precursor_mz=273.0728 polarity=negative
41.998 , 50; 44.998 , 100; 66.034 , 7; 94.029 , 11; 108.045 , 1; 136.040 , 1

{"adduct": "[M+HCOO]-", "candidate_formulas": "C9H12N2O5 (-0.1 ppm), C7H14F2N2O2S (+0.8 ppm), C12H17ClS (+2.8 ppm); 8 CHNOPSFCl formulas within 5 ppm", "formula": "C9H12N2O5", "fragments": "41.998 CNO-", "diagnostic_ions": "41.998 = cyanate", "name": "2'-DEOXYURIDINE", "smiles": "O=c1ccn(C2CC(O)C(CO)O2)c(=O)[nH]1", "instrument": "Orbitrap ID-X", "collision_energy": "60% (normalized)"}
